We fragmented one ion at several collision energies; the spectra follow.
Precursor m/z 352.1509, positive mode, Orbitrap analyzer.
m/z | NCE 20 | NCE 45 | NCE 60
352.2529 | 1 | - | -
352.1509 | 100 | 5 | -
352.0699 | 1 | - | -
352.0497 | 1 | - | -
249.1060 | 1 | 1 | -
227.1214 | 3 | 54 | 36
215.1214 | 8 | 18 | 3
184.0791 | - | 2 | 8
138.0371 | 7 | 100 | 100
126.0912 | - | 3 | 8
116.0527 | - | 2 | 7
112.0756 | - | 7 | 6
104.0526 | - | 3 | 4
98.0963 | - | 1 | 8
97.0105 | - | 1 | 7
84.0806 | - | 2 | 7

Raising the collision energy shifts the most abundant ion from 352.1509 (C17H26N3OS2+) to 138.0371 (C7H8NS+).
1. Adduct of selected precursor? [M+H]+
2. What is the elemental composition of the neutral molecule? C17H25N3OS2
3. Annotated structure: O=C(C1CCCN(Cc2nc3c(s2)CCC3)C1)N1CCSCC1
